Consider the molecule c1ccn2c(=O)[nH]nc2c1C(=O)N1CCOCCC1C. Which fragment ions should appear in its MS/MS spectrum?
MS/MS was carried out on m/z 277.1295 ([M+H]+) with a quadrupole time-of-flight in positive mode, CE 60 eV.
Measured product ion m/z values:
78.035:100 | 79.030:14 | 91.030:55 | 93.045:3 | 105.045:13 | 106.030:10 | 106.041:29 | 107.024:15 | 118.041:61 | 119.025:3 | 133.051:8 | 134.036:26 | 134.049:4 | 161.046:34 | 162.030:33 | 180.041:3
Collision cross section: 160.2
